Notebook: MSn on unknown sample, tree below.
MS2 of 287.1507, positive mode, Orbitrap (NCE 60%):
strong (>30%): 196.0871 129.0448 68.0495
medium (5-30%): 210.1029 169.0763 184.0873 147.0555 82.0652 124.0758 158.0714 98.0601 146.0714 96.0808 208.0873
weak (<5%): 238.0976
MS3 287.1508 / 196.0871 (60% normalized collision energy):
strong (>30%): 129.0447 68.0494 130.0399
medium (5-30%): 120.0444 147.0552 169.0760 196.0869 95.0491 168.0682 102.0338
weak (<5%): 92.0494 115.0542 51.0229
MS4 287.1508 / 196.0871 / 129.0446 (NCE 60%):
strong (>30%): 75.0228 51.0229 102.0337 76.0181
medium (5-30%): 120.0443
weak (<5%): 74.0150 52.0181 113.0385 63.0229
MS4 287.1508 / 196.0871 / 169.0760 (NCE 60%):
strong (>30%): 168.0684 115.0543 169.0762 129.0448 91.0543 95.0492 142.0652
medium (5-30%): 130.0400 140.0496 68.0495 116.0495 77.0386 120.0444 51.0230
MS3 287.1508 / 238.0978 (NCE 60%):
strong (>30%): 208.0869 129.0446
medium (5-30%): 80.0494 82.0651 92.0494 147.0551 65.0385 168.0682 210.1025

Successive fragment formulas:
C15H19N4O2+, minus C3H9NO2 gives C12H10N3+, minus C4H5N gives C8H5N2+
C15H19N4O2+, minus C3H9NO2 gives C12H10N3+, minus CHN gives C11H9N2+
C15H19N4O2+, minus CH7NO gives C14H12N3O+
By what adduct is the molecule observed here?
[M+H]+
Assigned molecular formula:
C15H18N4O2
Structure, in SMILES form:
CNC(=O)CC1CN(c2ncc3ccccc3n2)CC1O
